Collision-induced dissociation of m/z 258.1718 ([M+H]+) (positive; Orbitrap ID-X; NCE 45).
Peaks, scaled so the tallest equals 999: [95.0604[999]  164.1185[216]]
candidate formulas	C14H19N5 (+1.9 ppm), C11H20FN5O (-2.6 ppm)
formula	C14H19N5
fragments	164.1185 C9H14N3+, 95.0604 C5H7N2+
smiles	C1CCc2c(nc(C)nc2NCc2cnn(C)c2)C1
name	2-methyl-N-[(1-methyl-1H-pyrazol-4-yl)methyl]-5,6,7,8-tetrahydroquinazolin-4-amine
